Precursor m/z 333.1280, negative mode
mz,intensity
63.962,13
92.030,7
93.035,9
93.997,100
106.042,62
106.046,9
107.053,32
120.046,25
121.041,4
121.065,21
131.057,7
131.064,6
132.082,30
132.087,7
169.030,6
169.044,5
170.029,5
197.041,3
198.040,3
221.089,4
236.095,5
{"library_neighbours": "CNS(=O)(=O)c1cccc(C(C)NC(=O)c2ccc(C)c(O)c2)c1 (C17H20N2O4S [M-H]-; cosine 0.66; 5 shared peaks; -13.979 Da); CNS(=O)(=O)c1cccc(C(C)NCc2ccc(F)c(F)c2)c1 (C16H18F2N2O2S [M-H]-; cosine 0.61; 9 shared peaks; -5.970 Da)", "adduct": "[M-H]-", "formula": "C17H22N2O3S", "fragments": "132.082 C9H10N-; 121.065 C8H9O-; 120.046 C7H6NO-; 106.042 C7H6O-; 93.997 CH4NO2S-", "smiles": "CNS(=O)(=O)c1cccc(C(C)NCc2cccc(OC)c2)c1", "instrument": "Bruker timsTOF Pro 2", "collision_energy": "60 eV", "ccs": "178.4"}
